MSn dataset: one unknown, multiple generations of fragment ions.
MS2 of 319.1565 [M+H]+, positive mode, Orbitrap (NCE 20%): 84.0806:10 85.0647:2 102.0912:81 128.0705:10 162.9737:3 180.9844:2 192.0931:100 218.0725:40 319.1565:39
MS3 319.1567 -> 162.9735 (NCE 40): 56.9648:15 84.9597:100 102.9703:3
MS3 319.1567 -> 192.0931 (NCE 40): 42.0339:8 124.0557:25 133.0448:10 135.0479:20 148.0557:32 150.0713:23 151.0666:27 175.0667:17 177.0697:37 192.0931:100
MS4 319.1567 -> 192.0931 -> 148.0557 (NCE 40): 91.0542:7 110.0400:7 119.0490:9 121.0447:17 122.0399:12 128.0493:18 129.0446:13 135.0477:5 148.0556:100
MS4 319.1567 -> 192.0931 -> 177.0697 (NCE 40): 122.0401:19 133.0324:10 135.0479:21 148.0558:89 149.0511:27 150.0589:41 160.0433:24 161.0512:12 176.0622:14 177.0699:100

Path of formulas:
C16H20FN4O2+ -(C6H9NO2)-> C10H11FN3+ -(CH4N2)-> C9H7FN+
C16H20FN4O2+ -(C6H9NO2)-> C10H11FN3+ -(CH3)-> C9H8FN3+
Formula	C16H19FN4O2
Name	N-[5-(4-fluorophenyl)-1-methyl-1H-pyrazol-3-yl]-2-(hydroxymethyl)pyrrolidine-1-carboxamide
Smiles	Cn1nc(NC(=O)N2CCCC2CO)cc1-c1ccc(F)cc1
